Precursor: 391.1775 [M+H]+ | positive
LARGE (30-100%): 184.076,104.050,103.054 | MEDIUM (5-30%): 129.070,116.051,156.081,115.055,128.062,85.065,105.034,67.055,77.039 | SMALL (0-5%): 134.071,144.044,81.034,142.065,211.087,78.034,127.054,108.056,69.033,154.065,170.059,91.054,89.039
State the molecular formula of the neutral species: C22H22N4O3
Product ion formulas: 184.076 C12H10NO+; 156.081 C11H10N+; 116.051 C8H6N+
Anything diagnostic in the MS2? 77.039 = phenyl
Structural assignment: c1cccc(-c2nc(C(=O)N(CC3CCCO3)c3ccnnc3)c(C3CC3)o2)c1
Which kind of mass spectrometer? Bruker timsTOF Pro 2
Energy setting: 60 eV
CCS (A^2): 199.6
